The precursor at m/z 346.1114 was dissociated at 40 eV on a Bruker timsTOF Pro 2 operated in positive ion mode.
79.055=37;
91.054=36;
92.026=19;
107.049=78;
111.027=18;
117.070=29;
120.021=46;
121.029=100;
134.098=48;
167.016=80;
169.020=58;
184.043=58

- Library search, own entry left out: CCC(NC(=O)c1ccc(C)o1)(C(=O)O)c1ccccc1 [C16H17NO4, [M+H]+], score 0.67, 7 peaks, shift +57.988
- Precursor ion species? [M+H]+
- Suggest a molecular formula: C18H19NO4S
- Substructures: carboxylic acid, amide, benzene ring
- Deduced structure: CCC(NC(=O)c1ccc(S(C)=O)cc1)(C(=O)O)c1ccccc1
